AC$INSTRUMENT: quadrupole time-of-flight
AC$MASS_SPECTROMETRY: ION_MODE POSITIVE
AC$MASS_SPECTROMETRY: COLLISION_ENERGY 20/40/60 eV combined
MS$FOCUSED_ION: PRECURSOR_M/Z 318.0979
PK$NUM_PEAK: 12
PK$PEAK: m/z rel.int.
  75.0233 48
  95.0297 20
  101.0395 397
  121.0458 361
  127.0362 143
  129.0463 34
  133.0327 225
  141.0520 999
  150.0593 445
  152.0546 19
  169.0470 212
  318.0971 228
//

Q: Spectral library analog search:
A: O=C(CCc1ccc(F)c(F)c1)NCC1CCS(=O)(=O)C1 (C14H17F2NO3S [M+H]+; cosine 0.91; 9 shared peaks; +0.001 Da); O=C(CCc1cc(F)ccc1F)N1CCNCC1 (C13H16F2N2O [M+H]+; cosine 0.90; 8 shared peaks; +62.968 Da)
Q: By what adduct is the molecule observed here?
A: [M+H]+
Q: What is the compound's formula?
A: C14H17F2NO3S
Q: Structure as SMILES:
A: O=C(CCc1cc(F)ccc1F)NCC1CCS(=O)(=O)C1
